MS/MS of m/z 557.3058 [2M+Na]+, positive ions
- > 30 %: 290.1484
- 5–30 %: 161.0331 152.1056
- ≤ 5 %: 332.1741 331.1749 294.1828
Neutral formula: C13H21N3O3. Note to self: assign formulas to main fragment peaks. 290.1484 C13H21N3NaO3+; 161.0331 C6H6N2NaO2+; 152.1056 C7H15NNaO+. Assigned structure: COC1(C)CCN(C(=O)NCc2ncoc2C)CC1. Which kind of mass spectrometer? Bruker timsTOF Pro 2. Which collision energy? 60 eV. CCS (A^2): 241.9.
